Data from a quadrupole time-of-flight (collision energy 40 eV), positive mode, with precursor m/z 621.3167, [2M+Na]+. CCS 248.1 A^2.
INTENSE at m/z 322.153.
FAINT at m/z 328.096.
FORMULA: C17H21N3O2
FRAGMENTS: 322.153 C17H21N3NaO2+
